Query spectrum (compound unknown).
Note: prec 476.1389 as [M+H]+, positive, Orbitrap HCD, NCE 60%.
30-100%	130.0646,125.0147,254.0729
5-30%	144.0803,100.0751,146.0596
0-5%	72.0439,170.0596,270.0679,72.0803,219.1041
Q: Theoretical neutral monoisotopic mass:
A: 475.1333
Q: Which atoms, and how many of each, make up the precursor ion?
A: C23H27ClN3O4S+
Q: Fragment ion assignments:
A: 146.0596 C9H8NO+, 130.0646 C9H8N+, 125.0147 C7H6Cl+, 100.0751 C5H10NO+, 72.0439 C3H6NO+
Q: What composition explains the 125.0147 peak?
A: C7H6Cl+
Q: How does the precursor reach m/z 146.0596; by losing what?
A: C14H19ClN2O3S
Q: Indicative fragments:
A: 125.0147 = chlorobenzyl
Q: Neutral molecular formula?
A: C23H26ClN3O4S
Q: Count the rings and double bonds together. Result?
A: 12
Q: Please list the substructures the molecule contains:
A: amide, benzene ring, indole, aryl chloride
Q: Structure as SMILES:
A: CCN(CC)C(=O)Cn1cc(S(=O)(=O)CC(=O)NCc2ccccc2Cl)c2ccccc21
